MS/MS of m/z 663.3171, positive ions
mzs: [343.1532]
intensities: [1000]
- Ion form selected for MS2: [2M+Na]+
- Exact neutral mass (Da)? 320.1637
- Formula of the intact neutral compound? C19H20N4O
- Instrument: Bruker timsTOF Pro 2
- Energy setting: 20/40/60 eV combined
- CCS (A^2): 240.2
